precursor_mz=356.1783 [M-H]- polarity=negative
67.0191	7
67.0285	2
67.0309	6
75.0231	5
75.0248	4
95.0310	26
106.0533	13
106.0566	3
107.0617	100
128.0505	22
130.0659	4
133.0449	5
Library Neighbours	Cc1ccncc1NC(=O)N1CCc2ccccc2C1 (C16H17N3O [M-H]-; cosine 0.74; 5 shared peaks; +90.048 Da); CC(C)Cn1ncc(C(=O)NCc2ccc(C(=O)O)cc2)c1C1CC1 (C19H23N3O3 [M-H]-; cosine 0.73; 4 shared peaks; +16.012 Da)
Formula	C20H24FN3O2
Precursor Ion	C20H23FN3O2-
Fragments	133.0449 C9H6F-; 130.0659 C9H8N-; 128.0505 C9H6N-; 107.0617 C6H7N2-; 106.0533 C6H6N2-; 95.0310 C6H4F-; 75.0231 C6H3-; 67.0191 C4H3O-
Groups	amide, benzene ring, pyrazole, aryl fluoride
Smiles	CC(C)n1nccc1C1OCCC1C(=O)NC1CC1c1ccccc1F
Instrument	Bruker timsTOF Pro 2
Collision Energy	60 eV
Ccs	189.5
